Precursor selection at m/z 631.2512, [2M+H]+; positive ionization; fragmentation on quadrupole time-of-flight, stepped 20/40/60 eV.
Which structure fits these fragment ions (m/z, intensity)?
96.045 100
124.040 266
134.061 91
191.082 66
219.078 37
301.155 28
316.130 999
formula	C16H17N3O4
smiles	CNC(=O)C1CN(C(=O)c2oc(C)nc2C)c2ccccc2O1
